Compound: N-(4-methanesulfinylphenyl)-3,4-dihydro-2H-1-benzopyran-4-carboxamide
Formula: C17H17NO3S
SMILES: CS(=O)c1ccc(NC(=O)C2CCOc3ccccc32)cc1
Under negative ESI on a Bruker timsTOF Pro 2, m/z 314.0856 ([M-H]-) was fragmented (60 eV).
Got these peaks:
78.0352:12 106.0292:14 106.0334:3 118.0296:4[C7H4NO-] 134.0248:100 139.0093:7[C6H5NOS-] 165.9966:10[C7H4NO2S-]
Collision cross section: 178.9
